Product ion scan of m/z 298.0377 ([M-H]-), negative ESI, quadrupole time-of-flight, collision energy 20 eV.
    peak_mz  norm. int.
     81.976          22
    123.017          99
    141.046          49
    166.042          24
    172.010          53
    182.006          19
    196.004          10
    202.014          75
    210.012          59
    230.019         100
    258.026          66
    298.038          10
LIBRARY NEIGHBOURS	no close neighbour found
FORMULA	C11H8F3N5S
FRAGMENTS	258.026 C11H5FN5S-
RDBE	9
SMILES	N#Cc1ccc(CSc2nnnn2CC(F)(F)F)cc1
